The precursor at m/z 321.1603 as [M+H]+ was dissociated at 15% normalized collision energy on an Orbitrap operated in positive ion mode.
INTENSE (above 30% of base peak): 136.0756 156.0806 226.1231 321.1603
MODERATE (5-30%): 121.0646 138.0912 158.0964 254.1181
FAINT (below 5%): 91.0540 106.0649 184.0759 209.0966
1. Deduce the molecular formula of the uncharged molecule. C20H20N2O2
2. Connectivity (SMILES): O=C(NCCc1ccc(O)cc1)C(c1ccccc1)n1cccc1
